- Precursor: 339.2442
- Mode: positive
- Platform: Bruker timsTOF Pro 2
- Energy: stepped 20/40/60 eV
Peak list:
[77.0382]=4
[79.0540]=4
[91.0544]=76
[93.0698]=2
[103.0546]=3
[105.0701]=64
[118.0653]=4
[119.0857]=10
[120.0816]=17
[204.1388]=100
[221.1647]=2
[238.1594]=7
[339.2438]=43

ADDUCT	[M+H]+
FORMULA	C22H30N2O
FRAGMENTS	204.1388 C13H18NO+; 105.0701 C8H9+; 91.0544 C7H7+
DIAGNOSTIC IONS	91.0544 = benzyl/tropylium; 77.0382 = phenyl
SMILES	C1(O)CCN(Cc2ccccc2CNC(CC)c2ccccc2)CC1
